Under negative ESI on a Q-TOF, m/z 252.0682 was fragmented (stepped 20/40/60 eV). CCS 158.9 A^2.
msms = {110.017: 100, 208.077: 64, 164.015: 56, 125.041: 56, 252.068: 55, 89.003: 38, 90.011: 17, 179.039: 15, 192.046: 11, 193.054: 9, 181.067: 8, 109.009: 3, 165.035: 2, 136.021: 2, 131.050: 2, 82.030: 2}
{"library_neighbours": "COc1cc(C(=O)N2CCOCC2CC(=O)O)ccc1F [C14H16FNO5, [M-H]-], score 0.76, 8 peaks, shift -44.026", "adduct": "[M-H]-", "formula": "C12H12FNO4", "neutral_losses": "CO2 (carbon dioxide) to 208.077", "groups": "carboxylic acid; amide; methoxy; benzene ring; aryl fluoride", "smiles": "COc1cc(C(=O)NC2(C(=O)O)CC2)ccc1F"}
